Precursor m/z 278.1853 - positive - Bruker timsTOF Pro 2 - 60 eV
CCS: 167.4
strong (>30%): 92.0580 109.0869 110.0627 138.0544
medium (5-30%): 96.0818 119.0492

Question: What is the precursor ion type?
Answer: [M+H]+
Question: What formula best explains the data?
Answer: C15H23N3O2
Question: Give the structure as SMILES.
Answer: o1cc(C(=O)N2CCCC3CN(C)CC32)nc1CCC
